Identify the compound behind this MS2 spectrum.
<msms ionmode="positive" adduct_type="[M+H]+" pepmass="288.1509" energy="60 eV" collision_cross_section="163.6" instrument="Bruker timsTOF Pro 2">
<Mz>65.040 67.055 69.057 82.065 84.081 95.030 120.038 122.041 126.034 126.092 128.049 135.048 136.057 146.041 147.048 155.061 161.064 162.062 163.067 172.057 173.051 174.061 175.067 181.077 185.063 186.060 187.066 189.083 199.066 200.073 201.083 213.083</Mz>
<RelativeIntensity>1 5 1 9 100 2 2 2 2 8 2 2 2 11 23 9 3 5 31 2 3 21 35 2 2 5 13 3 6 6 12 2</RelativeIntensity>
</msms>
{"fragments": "175.067 C10H8FN2+, 174.061 C10H7FN2+, 163.067 C9H8FN2+, 147.048 C9H6FN+, 84.081 C5H10N+", "formula": "C16H18FN3O", "rdbe": "9", "smiles": "CC(=O)NC1CCCN(c2ccnc3cc(F)ccc23)C1", "name": "N-[1-(7-fluoroquinolin-4-yl)piperidin-3-yl]acetamide"}
